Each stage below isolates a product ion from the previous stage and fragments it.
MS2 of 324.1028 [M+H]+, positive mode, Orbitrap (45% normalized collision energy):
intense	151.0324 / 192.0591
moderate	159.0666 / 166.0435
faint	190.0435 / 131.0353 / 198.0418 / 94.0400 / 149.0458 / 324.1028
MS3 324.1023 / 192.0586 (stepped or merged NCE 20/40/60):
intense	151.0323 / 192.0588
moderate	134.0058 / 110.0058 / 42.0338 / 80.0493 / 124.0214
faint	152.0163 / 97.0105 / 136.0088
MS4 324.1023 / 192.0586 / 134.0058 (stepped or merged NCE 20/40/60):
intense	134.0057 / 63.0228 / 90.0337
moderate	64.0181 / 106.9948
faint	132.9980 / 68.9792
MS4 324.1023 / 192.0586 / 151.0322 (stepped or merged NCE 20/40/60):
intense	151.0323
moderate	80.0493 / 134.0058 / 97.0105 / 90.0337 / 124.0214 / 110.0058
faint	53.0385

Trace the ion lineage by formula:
C15H14N7S+, minus C6H4N4 gives C9H10N3S+, minus C2H6N2 gives C7H4NS+
C15H14N7S+, minus C6H4N4 gives C9H10N3S+, minus C2H3N gives C7H7N2S+
Elemental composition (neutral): C15H13N7S
Annotation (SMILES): CN(c1ncnc2ccsc12)C1CN(c2nccnc2C#N)C1
